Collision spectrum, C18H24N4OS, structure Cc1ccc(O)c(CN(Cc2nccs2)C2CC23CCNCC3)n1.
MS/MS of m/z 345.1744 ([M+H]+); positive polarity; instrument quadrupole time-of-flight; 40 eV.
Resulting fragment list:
>30%: 110.097 [C7H12N+] / 122.060 [C7H8NO+] / 108.081 [C7H10N+]. 5-30%: 96.081 [C6H10N+] / 139.124 [C8H15N2+] / 115.033 [C4H7N2S+] / 94.065 [C6H8N+] / 207.095 [C11H15N2S+].
Collision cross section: 175.9
